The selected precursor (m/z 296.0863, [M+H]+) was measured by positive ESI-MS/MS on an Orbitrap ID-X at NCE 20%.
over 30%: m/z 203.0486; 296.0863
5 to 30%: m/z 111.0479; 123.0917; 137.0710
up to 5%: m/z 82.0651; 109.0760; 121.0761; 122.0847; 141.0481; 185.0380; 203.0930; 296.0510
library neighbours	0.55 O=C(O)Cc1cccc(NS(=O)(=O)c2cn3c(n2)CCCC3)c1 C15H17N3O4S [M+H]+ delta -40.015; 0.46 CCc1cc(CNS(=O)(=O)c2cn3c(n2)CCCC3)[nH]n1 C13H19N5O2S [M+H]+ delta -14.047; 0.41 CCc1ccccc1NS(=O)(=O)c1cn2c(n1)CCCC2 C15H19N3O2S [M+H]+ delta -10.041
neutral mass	295.0791
candidate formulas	C13H14FN3O2S (-0.2 ppm), C13H11F6N (-1.8 ppm), C16H13N3OS (+3.7 ppm), C12H13N3O6 (-4.8 ppm); 22 CHNOPSFCl formulas within 5 ppm
formula	C13H14FN3O2S
smiles	c1(NS(=O)(=O)c2cn3c(n2)CCCC3)ccc(F)cc1
